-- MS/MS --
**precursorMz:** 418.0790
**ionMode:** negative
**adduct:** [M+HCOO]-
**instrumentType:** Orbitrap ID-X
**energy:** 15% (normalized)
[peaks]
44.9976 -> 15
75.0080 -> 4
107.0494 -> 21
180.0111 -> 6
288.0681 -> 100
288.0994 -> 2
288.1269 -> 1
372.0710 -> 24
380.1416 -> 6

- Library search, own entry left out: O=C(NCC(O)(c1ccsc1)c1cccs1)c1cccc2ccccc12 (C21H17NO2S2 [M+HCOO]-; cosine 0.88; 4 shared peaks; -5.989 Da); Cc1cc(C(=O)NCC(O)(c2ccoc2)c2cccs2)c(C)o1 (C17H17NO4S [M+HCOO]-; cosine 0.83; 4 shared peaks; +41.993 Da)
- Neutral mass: 373.0806
- Possible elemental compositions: C13H18F3NO6S (+0.3 ppm), C19H19NO3S2 (+0.4 ppm), C13H22Cl2FN3O2S (+3.8 ppm), C12H22ClFN3O3PS (+4.3 ppm), C15H18F2N3O2PS (-4.7 ppm); 65 CHNOPSFCl formulas within 5 ppm
- Molecular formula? C19H19NO3S2
- What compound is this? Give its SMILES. c1csc(C(O)(CNC(=O)COc2ccccc2C)c2cccs2)c1
